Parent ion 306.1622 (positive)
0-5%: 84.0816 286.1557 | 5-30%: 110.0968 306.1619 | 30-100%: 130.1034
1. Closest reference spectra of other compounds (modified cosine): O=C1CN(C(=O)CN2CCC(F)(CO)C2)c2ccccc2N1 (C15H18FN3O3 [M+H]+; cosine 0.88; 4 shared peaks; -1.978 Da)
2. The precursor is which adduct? [M+H]+
3. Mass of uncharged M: 305.1540
4. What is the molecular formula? C16H20FN3O2
5. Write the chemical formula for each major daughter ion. 286.1557 C16H20N3O2+, 130.1034 C7H13FN+, 110.0968 C7H12N+, 84.0816 C5H10N+
6. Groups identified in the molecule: amide; lactam; tertiary amine; benzene ring; pyrrolidine
7. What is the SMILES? CC(C(=O)N1CC(=O)Nc2ccccc21)N1CCC(C)(F)C1
8. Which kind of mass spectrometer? Bruker timsTOF Pro 2
9. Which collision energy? 20/40/60 eV combined
10. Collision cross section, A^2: 171.0
